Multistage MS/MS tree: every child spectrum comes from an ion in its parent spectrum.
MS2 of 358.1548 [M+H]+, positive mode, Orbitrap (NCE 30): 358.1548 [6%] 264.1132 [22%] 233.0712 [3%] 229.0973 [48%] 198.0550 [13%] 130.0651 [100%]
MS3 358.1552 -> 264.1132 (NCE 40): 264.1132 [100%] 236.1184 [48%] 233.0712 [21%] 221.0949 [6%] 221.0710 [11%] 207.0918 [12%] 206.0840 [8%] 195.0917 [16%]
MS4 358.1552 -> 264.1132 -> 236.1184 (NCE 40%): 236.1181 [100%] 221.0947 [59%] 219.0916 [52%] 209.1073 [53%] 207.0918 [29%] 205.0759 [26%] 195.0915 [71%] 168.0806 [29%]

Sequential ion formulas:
C22H20N3O2+ -(C6H6O)-> C16H14N3O+ -(CO)-> C15H14N3+
- Molecular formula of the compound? C22H19N3O2
- Which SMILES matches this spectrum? CN(Cc1cc2ccccc2[nH]1)C(=O)c1cnccc1Oc1ccccc1
